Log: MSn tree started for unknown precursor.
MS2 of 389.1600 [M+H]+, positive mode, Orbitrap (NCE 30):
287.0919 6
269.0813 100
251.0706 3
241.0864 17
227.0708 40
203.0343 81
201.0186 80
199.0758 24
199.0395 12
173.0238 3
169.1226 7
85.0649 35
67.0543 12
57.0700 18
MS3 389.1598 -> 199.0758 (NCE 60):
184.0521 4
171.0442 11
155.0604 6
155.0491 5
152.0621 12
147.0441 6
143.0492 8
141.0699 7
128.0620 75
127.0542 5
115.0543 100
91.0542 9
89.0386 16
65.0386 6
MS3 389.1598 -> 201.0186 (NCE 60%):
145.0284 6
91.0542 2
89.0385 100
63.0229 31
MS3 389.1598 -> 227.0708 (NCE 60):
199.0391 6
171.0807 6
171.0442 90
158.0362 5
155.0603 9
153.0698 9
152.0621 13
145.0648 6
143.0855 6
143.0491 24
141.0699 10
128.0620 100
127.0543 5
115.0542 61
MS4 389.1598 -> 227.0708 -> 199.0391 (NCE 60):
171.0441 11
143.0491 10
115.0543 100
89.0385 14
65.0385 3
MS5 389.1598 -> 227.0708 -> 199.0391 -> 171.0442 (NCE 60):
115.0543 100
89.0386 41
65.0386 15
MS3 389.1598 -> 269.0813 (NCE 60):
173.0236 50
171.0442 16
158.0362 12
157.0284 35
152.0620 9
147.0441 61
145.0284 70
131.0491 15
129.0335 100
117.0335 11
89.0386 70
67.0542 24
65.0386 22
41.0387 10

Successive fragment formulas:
C21H25O7+ -(C10H20O3)-> C11H5O4+
C21H25O7+ -(C7H14O4)-> C14H11O3+ -(C2H4)-> C12H7O3+ -(CO)-> C11H7O2+
C21H25O7+ -(C5H12O3)-> C16H13O4+
Give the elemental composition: C21H24O7
Which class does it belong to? Furanocoumarins
Predicted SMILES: CC(C)CC(=O)OC(COc1c2occc2cc2ccc(=O)oc12)C(C)(C)O
Exam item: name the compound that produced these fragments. Heraclenol 2'-O-isovalerate
